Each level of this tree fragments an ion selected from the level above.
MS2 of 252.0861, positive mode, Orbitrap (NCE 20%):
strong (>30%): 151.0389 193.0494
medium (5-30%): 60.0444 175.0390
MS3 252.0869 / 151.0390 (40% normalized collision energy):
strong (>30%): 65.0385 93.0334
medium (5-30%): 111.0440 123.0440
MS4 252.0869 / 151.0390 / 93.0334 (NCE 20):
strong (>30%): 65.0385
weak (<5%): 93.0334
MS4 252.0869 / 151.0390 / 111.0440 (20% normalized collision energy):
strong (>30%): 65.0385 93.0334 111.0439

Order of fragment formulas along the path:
C12H14NO5+, minus C4H7NO2 gives C8H7O3+, minus C2H2O2 gives C6H5O+
C12H14NO5+, minus C4H7NO2 gives C8H7O3+, minus C2O gives C6H7O2+
Question: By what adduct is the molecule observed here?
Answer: [M+H]+
Question: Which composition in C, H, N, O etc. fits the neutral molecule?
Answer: C12H13NO5
Question: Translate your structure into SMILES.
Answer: CC(=O)NC(CC(=O)O)c1ccc2c(c1)OCO2
